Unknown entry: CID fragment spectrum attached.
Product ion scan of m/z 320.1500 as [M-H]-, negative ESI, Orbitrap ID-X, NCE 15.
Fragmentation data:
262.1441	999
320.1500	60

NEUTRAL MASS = 321.1576
PRECURSOR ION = C17H22NO5-
FRAGMENTS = 262.1441 C15H20NO3-
FORMULA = C17H23NO5
RDBE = 7
GROUPS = carboxylic acid; amide; benzene ring
SMILES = Cc1cc(C(=O)NC(C)C2CCCO2)cc(C)c1OCC(=O)O
